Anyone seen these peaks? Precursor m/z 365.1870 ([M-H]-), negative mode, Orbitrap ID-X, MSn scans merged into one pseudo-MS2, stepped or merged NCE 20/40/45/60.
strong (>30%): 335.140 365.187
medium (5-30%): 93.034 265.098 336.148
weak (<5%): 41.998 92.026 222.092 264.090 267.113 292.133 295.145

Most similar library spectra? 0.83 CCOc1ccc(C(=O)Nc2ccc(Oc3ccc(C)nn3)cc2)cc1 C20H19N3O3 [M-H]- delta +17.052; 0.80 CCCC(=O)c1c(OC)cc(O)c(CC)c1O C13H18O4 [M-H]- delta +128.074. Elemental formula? C22H26N2O3. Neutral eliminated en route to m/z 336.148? C2H5. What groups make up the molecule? amide, benzene ring. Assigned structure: CCOc1ccc(C(=O)Nc2ccc3c(c2)N(C(=O)C(C)C)CCC3)cc1.
